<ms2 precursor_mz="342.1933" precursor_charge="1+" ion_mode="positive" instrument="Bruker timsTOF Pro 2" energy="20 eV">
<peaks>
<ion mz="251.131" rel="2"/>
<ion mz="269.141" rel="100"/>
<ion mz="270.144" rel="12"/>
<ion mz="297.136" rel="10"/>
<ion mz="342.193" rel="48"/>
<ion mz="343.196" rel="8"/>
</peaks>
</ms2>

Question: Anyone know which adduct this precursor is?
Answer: [M+H]+
Question: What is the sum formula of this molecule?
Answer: C18H23N5O2
Question: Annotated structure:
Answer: CNc1nc(C)cc(C(=O)NC(Cc2ccccc2)C(=O)N(C)C)n1
Question: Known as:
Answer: N,N-dimethyl-2-{[6-methyl-2-(methylamino)pyrimidin-4-yl]formamido}-3-phenylpropanamide
